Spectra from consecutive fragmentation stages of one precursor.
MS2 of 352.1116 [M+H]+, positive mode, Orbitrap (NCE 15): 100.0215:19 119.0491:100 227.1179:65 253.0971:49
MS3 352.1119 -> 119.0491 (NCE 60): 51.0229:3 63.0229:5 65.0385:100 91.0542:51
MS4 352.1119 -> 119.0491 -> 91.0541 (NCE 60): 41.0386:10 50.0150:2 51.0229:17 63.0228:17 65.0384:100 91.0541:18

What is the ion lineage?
C19H18N3O2S+ -(C11H11N3OS)-> C8H7O+ -(CO)-> C7H7+
Which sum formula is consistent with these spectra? C19H17N3O2S. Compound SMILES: Cc1ccccc1C(=O)Nc1ccccc1NC(=O)Nc1cccs1.
